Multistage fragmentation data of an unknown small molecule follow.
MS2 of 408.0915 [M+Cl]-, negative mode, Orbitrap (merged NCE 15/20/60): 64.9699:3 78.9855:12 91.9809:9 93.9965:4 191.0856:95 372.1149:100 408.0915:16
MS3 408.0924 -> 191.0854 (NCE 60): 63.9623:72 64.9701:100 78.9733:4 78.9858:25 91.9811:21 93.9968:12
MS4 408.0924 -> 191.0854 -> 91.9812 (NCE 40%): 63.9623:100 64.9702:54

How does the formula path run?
C16H24Cl2N3O3S- -(C9H9Cl2NO)-> C7H15N2O2S- -(C6H13N)-> CH2NO2S-
{"formula": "C16H24ClN3O3S", "smiles": "CS(=O)(=O)NCC1CCCCN1C(=O)NCCc1ccc(Cl)cc1"}
